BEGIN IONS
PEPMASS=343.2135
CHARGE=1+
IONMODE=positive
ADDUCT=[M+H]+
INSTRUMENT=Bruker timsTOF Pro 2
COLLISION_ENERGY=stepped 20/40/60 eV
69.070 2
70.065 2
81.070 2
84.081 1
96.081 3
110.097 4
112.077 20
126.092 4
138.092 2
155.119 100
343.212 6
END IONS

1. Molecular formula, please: C19H26N4O2
2. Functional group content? amide, tertiary amine, benzene ring, piperidine
3. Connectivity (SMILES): CC(C)c1ccc(-c2noc(CN3CCC(CC(N)=O)CC3)n2)cc1
